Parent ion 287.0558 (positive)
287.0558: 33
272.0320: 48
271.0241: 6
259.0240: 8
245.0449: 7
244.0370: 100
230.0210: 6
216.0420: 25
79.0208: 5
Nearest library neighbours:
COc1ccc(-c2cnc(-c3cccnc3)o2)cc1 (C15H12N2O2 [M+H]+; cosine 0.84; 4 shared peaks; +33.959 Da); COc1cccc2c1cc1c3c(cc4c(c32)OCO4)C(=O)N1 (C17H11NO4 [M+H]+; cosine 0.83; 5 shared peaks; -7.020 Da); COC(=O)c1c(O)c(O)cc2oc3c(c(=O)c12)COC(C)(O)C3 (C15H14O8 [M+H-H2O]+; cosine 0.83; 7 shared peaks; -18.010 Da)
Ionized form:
[M+H-H2O]+
Based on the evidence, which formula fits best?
C15H12O7
Assigned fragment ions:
272.0320 C14H8O6+; 259.0240 C13H7O6+; 245.0449 C13H9O5+; 244.0370 C13H8O5+; 216.0420 C12H8O4+
What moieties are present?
carboxylic acid; phenol; methoxy; benzene ring
Annotated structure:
c1c(OC)c(O)c(C(=O)O)c2c(=O)c3c(oc12)C=C(C)OC3
Structure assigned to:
8-hydroxy-7-methoxy-3-methyl-10-oxo-1H-pyrano[4,3-b]chromene-9-carboxylic acid
MS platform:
Orbitrap ID-X
Energy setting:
45% (normalized)
